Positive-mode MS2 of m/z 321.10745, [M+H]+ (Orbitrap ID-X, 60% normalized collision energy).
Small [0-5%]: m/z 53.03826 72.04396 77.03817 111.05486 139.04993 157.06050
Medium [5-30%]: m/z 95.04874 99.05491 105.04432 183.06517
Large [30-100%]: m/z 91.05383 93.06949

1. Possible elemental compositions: C13H18F2N2O3S (-1.4 ppm), C15H16N2O6 (-2.1 ppm), C16H17FN2O2S (+2.2 ppm); 33 CHNOPSFCl formulas within 5 ppm
2. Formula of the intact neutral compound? C15H16N2O6
3. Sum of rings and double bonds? 9
4. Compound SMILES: Cc1cc(NC(=O)COC(=O)C2C3CC4OC(=O)C2C4C3)no1
